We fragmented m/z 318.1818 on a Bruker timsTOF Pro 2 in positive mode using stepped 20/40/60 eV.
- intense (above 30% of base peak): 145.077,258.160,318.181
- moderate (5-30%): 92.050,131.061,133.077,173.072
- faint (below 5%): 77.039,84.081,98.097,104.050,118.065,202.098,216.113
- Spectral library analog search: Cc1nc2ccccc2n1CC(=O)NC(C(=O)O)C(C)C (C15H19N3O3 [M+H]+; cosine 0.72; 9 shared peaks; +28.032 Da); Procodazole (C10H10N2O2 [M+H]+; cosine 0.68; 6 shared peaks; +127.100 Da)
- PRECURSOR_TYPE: [M+H]+
- Formulas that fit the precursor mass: C12H26F3N3OS (-1.1 ppm), C17H23N3O3 (+1.8 ppm), C15H28NO4P (-3.4 ppm); 22 CHNOPSFCl formulas within 10 ppm
- Determine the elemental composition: C17H23N3O3
- Main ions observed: 258.160 C15H20N3O+, 173.072 C10H9N2O+, 145.077 C9H9N2+, 133.077 C8H9N2+, 131.061 C8H7N2+, 92.050 C6H6N+
- Which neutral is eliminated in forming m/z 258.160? C2H4O2
- Functional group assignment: ester, amide, methoxy, benzene ring, imidazole
- Structure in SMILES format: COC(=O)C(CC(C)C)NC(=O)Cn1c(C)nc2ccccc21
